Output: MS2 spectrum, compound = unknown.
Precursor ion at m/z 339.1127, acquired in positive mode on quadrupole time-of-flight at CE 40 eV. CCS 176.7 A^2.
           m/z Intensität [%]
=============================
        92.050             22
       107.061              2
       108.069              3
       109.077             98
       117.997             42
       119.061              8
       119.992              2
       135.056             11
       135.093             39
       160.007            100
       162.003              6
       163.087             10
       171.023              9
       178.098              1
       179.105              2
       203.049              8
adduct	[M+H]+
formula	C14H18N4O4S
smiles	Cc1cccc(NC(=O)C(C)NS(=O)(=O)c2c(C)noc2C)n1
